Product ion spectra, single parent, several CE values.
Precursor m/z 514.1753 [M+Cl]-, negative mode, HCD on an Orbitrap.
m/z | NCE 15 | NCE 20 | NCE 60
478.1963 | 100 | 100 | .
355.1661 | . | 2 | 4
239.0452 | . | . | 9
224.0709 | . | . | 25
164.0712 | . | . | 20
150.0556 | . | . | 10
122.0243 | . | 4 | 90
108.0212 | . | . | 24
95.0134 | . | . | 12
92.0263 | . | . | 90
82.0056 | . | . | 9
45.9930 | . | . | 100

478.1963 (C26H28N3O6-) rules the low-energy spectrum, and 45.9930 (NO2-) rules the high-energy one.
Which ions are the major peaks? 478.1963 C26H28N3O6-; 224.0709 C14H10NO2-; 164.0712 C9H10NO2-; 122.0243 C6H4NO2-; 95.0134 C5H3O2-; 45.9930 NO2-
Provide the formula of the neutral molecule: C26H29N3O6
SMILES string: COC(=O)C1=C(C)NC(C)=C(C(=O)OCCN(C)Cc2ccccc2)C1c1cccc([N+](=O)[O-])c1
Which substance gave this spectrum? Nicardipine
